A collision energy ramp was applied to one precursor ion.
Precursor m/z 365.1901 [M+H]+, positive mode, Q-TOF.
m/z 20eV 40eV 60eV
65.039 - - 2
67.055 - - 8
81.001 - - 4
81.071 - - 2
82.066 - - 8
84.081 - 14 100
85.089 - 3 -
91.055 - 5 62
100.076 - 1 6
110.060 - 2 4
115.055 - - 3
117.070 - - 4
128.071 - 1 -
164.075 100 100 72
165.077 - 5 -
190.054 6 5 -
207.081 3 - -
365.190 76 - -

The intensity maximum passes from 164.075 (C6H14NO2S+) at low energy to 84.081 (C5H10N+) at high energy.
{"fragments": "164.075 C6H14NO2S+; 91.055 C7H7+; 84.081 C5H10N+", "formula": "C19H28N2O3S", "smiles": "CS(=O)(=O)CC1CCN(C(=O)NC2CCC(Cc3ccccc3)C2)C1"}
